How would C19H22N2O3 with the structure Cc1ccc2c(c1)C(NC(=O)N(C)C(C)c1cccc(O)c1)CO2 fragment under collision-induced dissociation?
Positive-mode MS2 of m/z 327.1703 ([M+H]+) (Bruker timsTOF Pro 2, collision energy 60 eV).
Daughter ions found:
intense (over 30%): 77.0391	91.0551	103.0550	105.0707	121.0654 | moderate (5 to 30%): 75.0550	79.0542	93.0707	133.0657
CCS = 174.6
